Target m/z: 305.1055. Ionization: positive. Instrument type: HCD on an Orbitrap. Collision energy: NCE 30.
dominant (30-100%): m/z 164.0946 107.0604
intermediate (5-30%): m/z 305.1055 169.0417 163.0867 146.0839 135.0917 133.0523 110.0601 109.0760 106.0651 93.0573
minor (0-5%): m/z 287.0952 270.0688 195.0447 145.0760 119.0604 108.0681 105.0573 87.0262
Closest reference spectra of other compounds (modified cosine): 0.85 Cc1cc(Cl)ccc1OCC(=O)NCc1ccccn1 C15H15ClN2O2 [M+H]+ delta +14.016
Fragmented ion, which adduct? [M+H]+
Formula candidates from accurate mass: C16H17ClN2O2 (+1.2 ppm), C8H21ClN4O4S (+3.4 ppm), C12H10F2N8 (-4.7 ppm), C15H22Cl2O2 (-4.8 ppm); 25 CHNOPSFCl formulas within 5 ppm
Determine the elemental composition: C16H17ClN2O2
Ion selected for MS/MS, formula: C16H18ClN2O2+
Structure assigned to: 2-(4-chloro-2-methylphenoxy)-N-(pyridin-2-ylmethyl)propanamide
Structure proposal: Cc1cc(Cl)ccc1OC(C)C(=O)NCc1ccccn1
